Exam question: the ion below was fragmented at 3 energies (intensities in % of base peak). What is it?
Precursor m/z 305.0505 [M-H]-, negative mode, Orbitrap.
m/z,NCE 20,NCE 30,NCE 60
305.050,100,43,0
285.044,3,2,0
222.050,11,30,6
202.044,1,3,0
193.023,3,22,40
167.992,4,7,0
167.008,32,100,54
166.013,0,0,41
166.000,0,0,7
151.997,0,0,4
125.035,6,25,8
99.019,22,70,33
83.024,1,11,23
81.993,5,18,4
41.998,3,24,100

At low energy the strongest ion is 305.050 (C13H10FN4O2S-), but at high energy 41.998 (CNO-) outgrows it.
{"fragments": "222.050 C10H9FN3S-, 193.023 C9H6FN2S-, 167.008 C7H4FN2S-, 166.013 C8H5FNS-, 125.035 C5H5N2O2-, 99.019 C3H3N2O2-, 83.024 C3H3N2O-, 81.993 C3NO2-", "formula": "C13H11FN4O2S", "smiles": "O=C1CNC(=O)N1C1CN(c2nc3c(F)cccc3s2)C1", "name": "3-[1-(4-Fluoro-1,3-benzothiazol-2-yl)azetidin-3-yl]imidazolidine-2,4-dione"}
